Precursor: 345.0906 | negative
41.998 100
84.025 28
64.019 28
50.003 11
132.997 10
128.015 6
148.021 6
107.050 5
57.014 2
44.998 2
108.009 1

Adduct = [M+HCOO]-
Candidate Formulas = C8H20N4O4S2 (-0.7 ppm), C13H14F2N2O4 (+0.8 ppm), C14H10F2N6 (-3.7 ppm); 23 CHNOPSFCl formulas within 5 ppm
Formula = C13H14F2N2O4
Diagnostic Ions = 41.998 = cyanate
Rdbe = 7
Smiles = NC(=O)C(F)(F)C1(O)CN(C(=O)OCc2ccccc2)C1
Instrument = Orbitrap ID-X
Collision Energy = NCE 60%
